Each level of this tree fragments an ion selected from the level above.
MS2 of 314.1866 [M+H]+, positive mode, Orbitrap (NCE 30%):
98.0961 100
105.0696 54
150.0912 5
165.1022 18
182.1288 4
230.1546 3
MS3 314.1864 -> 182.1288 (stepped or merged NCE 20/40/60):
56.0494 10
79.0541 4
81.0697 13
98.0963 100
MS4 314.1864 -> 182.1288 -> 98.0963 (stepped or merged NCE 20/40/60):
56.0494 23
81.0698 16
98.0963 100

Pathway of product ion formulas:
C18H24N3O2+ -(C9H8O)-> C9H16N3O+ -(C3H4N2O)-> C6H12N+
1. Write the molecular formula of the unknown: C18H23N3O2
2. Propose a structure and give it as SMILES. Cc1noc(C2(NC(=O)Cc3ccccc3C)CCCCC2)n1
